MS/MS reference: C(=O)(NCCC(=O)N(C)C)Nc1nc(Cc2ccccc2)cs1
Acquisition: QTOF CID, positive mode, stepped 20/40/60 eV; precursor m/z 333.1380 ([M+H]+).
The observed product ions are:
strong (>30%): 217.0432 [C11H9N2OS+] 138.9966 [C5H3N2OS+] 117.1030 [C5H13N2O+] 100.0762 [C5H10NO+]
medium (5-30%): 72.0447 [C3H6NO+] 70.9952
weak (<5%): 219.0406 191.0638 [C10H11N2S+] 113.0173 [C4H5N2S+] 111.9859 [C4H2NOS+] 91.0547 [C7H7+]
CCS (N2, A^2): 179.9
